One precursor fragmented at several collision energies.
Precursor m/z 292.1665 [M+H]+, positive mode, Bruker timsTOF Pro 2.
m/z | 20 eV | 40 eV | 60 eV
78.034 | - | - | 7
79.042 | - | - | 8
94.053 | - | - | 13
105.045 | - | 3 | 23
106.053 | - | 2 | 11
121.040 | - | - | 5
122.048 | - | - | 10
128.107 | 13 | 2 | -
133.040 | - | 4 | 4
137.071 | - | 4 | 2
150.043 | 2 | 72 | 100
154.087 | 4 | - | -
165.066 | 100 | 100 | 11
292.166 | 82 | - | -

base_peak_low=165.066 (C8H9N2O2+); base_peak_high=150.043 (C7H6N2O2+)
Formula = C15H21N3O3
Name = N-(2-methoxy-5-methylpyridin-3-yl)-2-oxa-7-azaspiro[4.4]nonane-7-carboxamide
Smiles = O=C(Nc1cc(C)cnc1OC)N1CCC2(CCOC2)C1
